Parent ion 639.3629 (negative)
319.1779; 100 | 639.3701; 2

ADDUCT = [2M-H]-
FORMULA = C16H24N4O3
INSTRUMENT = Bruker timsTOF Pro 2
COLLISION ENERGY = 20 eV
CCS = 254.8
